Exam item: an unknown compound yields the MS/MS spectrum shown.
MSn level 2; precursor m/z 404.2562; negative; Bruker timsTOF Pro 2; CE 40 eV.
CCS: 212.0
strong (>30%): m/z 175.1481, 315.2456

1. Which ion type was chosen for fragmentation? [M+HCOO]-
2. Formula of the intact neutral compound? C21H33N3O2
3. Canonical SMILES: Cc1cc(C(C)(C)C)cc(C)c1CCNC(=O)C1CCN(C(N)=O)CC1
